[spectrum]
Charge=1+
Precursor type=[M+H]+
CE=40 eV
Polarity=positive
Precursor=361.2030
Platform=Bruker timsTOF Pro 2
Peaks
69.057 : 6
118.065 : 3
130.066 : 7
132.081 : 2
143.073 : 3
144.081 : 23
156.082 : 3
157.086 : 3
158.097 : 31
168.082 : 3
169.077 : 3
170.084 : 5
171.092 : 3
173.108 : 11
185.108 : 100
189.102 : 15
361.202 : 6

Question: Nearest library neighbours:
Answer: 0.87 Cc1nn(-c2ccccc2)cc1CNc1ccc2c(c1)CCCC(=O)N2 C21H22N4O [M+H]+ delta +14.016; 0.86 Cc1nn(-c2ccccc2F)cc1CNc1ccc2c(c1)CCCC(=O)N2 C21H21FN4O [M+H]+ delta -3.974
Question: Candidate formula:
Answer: C22H24N4O
Question: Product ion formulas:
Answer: 189.102 C11H13N2O+, 185.108 C12H13N2+, 173.108 C11H13N2+, 158.097 C11H12N+, 144.081 C10H10N+
Question: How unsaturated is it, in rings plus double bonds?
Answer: 13
Question: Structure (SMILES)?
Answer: c1cc2c(cc1NCc1cn(-c3cccc(C)c3)nc1C)CCCC(=O)N2
